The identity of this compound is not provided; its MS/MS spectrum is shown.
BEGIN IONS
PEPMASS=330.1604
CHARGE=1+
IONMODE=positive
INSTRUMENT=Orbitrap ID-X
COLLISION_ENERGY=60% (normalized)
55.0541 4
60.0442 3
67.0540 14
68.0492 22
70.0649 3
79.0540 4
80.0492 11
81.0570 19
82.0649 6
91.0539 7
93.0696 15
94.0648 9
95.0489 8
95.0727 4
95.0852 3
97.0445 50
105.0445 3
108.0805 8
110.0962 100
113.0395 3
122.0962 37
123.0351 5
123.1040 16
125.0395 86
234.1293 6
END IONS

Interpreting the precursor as [M+H]+ gives M = 330.1604 - 1.0073, i.e. 329.1531 Da.
Elemental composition C18H20FN3O2 (-2.5 ppm, RDBE 10), picked from 22 formulas within 5 ppm.
How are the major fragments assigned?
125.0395 C7H6FO+, loss of C11H15N3O
122.0962 C8H12N+, loss of C10H9FN2O2
110.0962 C7H12N+, loss of C11H9FN2O2
97.0445 C6H6F+, loss of C12H15N3O2
68.0492 C4H6N+, loss of C14H15FN2O2
Identified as C1CC2CC(n3cccn3)CC1N2C(=O)COc1ccccc1F (molecular formula C18H20FN3O2).
